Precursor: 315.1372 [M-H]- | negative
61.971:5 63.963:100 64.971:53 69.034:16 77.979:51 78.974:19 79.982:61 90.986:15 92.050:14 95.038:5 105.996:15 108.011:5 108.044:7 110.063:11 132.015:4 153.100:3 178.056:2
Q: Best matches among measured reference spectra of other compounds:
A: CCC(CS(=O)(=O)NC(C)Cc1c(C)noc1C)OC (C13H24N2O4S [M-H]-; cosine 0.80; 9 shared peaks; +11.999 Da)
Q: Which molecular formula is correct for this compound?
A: C14H24N2O4S
Q: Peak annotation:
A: 79.982 H2NO2S-, 78.974 HNO2S-, 77.979 CH2O2S-, 64.971 HO2S-, 63.963 O2S-
Q: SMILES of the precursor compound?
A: Cc1noc(C)c1CC(C)NS(=O)(=O)CCOCC1CC1
Q: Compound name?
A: 2-(cyclopropylmethoxy)-N-[1-(3,5-dimethyl-1,2-oxazol-4-yl)propan-2-yl]ethane-1-sulfonamide
Q: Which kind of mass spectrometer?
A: Bruker timsTOF Pro 2
Q: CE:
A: 60 eV
Q: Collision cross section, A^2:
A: 177.5
